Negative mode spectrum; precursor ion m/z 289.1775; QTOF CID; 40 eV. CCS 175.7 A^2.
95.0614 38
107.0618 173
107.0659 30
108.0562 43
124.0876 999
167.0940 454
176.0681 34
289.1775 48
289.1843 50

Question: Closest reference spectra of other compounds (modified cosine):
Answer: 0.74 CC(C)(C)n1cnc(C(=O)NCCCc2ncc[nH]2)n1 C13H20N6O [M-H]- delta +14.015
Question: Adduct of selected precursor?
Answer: [M-H]-
Question: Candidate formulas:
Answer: C19H24F2 (+0.6 ppm), C14H30N2S2 (-0.9 ppm), C14H22N6O (-2.5 ppm), C16H31ClS (+4.4 ppm), C14H27FN2OS (+6.8 ppm); 11 CHNOPSFCl formulas within 10 ppm
Question: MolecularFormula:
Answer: C14H22N6O
Question: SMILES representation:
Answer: CCn1ccnc1C(C)NC(=O)c1cc(C(C)(C)N)n[nH]1
Question: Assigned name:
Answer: 3-(2-aminopropan-2-yl)-N-[1-(1-ethyl-1H-imidazol-2-yl)ethyl]-1H-pyrazole-5-carboxamide
